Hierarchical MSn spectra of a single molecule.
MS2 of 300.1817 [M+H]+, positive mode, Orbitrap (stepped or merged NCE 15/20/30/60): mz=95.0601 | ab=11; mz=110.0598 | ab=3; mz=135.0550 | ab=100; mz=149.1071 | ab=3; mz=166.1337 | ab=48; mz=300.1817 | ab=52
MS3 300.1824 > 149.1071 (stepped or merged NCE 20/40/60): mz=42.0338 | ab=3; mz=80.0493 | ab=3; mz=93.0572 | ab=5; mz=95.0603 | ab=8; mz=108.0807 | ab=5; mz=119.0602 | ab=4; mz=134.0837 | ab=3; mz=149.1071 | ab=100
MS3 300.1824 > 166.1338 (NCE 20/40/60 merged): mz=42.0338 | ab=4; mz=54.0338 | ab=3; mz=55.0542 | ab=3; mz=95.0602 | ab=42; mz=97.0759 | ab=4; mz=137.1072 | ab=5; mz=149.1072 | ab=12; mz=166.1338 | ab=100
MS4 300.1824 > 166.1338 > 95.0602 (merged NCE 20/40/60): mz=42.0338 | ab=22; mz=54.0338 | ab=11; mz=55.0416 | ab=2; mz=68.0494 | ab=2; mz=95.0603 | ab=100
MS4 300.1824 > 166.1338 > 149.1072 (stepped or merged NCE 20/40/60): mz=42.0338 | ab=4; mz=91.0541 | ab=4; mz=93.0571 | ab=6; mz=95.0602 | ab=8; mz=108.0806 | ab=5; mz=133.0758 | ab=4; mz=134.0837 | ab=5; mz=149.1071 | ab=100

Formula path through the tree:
C16H22N5O+ -(C7H9N3O)-> C9H13N2+
C16H22N5O+ -(C7H6N2O)-> C9H16N3+ -(C4H9N)-> C5H7N2+
C16H22N5O+ -(C7H6N2O)-> C9H16N3+ -(H3N)-> C9H13N2+
- Provide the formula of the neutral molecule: C16H21N5O
- Structure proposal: Cc1cc(NC(=O)N2CCC(Cc3cnn(C)c3)C2)ccn1
